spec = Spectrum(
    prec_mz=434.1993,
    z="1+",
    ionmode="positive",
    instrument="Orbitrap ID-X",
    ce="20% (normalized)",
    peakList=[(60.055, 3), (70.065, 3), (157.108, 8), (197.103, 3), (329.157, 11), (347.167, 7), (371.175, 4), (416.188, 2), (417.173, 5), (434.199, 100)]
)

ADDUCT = [M+H]+
NEUTRAL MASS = 433.1921
PRECURSOR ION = C15H28N7O8+
FRAGMENTS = 417.173 C15H25N6O8+, 329.157 C12H21N6O5+, 157.108 C6H13N4O+, 70.065 C4H8N+
NEUTRAL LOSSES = H3N (ammonia) to 417.173
FORMULA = C15H27N7O8
RDBE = 6
GROUPS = carboxylic acid, amide, alcohol, primary amine, guanidine
SMILES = NC(N)=NCCCC(N)C(=O)NCC(=O)NC(CC(=O)O)C(=O)NC(CO)C(=O)O
NAME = Arg-gly-asp-ser
